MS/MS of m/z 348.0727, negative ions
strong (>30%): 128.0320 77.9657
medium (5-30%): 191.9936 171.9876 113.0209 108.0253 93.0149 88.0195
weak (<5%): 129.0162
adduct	[M-H]-
formula	C14H17F2NO5S
rdbe	6
smiles	O=C(O)C(CNS(=O)(=O)c1cccc(F)c1F)C1CCOCC1
name	3-(2,3-difluorobenzenesulfonamido)-2-(oxan-4-yl)propanoic acid
instrument	Bruker timsTOF Pro 2
collision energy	60 eV
ccs	172.6
